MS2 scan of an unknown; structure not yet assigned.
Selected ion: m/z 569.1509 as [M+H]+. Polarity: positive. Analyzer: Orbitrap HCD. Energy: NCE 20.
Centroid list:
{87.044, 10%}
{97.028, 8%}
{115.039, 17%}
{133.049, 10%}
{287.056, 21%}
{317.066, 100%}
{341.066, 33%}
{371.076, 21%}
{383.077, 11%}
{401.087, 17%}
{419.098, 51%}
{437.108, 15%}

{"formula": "C25H28O15", "smiles": "COc1cc2c(=O)c3c(O)c(C4OC(COC5OCC(O)(CO)C5O)C(O)C(O)C4O)c(O)cc3oc2cc1O", "name": "Polygalaxanthone III", "reported_from": "Polygala tenuifolia, Polygala sibirica"}
